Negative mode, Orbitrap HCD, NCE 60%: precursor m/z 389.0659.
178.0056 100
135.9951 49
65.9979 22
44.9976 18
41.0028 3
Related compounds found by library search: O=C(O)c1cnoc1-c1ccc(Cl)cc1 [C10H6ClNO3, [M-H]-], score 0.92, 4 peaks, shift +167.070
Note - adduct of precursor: [M+HCOO]-
Write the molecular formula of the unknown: C16H13ClN4O3
The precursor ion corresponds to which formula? C17H14ClN4O5-
For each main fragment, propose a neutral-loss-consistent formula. 65.9979 C3NO-
Contained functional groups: amide; benzene ring; aryl chloride
Suggested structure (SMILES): Cn1nc(C(=O)NCc2cc(-c3ccc(Cl)cc3)on2)ccc1=O
